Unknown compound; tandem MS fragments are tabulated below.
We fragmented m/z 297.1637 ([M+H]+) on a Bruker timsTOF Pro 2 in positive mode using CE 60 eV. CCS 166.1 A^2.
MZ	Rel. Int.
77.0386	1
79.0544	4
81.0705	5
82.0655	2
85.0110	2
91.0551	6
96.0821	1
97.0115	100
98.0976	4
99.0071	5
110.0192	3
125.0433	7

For [M+H]+ the neutral molecule weighs 297.1637 - 1.0073 = 296.1564.
Accurate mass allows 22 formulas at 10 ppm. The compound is C15H24N2O2S (+1.9 ppm, 5 rings plus double bonds).
Fragment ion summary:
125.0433 C7H9S+, loss of C8H16N2O2
98.0976 C6H12N+, loss of C9H13NO2S
97.0115 C5H5S+, loss of C10H20N2O2
81.0705 C6H9+, loss of C9H16N2O2S
79.0544 C6H7+, loss of C9H18N2O2S
Putative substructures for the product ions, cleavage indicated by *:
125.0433 *C(CC)c1cccs1
98.0976 *C1CN(*)CCC1C
97.0115 *C(*)c1cccs1
The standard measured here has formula C15H24N2O2S and structure CCC(NC(=O)N1CCC(C)C(OC)C1)c1cccs1.
